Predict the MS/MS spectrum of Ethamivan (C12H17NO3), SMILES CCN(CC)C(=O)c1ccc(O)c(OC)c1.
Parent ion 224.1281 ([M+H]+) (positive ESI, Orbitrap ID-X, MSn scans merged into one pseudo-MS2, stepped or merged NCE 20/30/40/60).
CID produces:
{"peaks": [[52.0307, 11], [65.0384, 11, "C5H5+"], [72.0442, 11, "C3H6NO+"], [95.0489, 8, "C6H7O+"], [100.0756, 14, "C5H10NO+"], [108.0204, 14, "C6H4O2+"], [151.0389, 100, "C8H7O3+"], [224.1281, 39, "C12H18NO3+"]]}
